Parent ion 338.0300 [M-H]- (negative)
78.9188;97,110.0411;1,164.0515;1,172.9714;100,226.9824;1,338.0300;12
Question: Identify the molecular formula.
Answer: C14H15BrFN3O
Question: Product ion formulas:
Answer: 172.9714 C5H6BrN2-; 78.9188 Br-
Question: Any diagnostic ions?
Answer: 78.9188 = bromide
Question: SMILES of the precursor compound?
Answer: Cc1nn(CCC(=O)Nc2ccc(F)cc2)c(C)c1Br
Question: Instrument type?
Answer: Orbitrap ID-X, MSn scans merged into one pseudo-MS2
Question: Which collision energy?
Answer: merged NCE 20/30/40/60
